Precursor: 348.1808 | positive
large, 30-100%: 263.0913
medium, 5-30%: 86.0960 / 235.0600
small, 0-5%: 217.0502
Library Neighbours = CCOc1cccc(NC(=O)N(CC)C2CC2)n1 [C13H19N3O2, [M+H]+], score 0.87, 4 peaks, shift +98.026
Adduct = [M+H]+
Candidate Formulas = C11H27ClFN5O4 (-0.1 ppm), C19H25NO5 (+0.7 ppm), C14H28F3NO3S (-1.9 ppm), C12H22F5N5O (-2.7 ppm); 21 CHNOPSFCl formulas within 5 ppm
Formula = C19H25NO5
Fragments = 263.0913 C14H15O5+; 235.0600 C12H11O5+; 86.0960 C5H12N+
Smiles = c1(C)oc2c(CN3CCCCC3)cc(OC)c(O)c2c1C(=O)OCC
Instrument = Orbitrap ID-X
Collision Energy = NCE 20%
